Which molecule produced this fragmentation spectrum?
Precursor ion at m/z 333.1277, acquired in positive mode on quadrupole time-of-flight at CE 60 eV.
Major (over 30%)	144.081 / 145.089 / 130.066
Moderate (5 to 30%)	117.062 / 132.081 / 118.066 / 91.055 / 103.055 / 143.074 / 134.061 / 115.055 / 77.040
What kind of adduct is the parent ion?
[M+H]+
State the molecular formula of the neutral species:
C17H20N2O3S
List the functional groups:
aniline nitrogen; sulfonamide; benzene ring
Q: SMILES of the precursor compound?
Cc1ccc(OCCN2CCc3cc(S(N)(=O)=O)ccc32)cc1
